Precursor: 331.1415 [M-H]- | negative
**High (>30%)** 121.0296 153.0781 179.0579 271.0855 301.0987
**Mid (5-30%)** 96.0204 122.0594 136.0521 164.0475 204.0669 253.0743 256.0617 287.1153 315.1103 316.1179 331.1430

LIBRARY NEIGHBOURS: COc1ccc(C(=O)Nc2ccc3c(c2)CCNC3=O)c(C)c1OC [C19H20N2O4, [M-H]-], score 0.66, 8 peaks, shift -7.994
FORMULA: C16H20N4O4
NAME: 3,4-dimethoxy-2-methyl-N-[(2R,3S)-2-(1H-1,2,4-triazol-5-yl)oxolan-3-yl]benzamide
SMILES: COc1ccc(C(=O)NC2CCOC2c2ncn[nH]2)c(C)c1OC
INSTRUMENT: Bruker timsTOF Pro 2
COLLISION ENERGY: 40 eV
CCS: 182.2
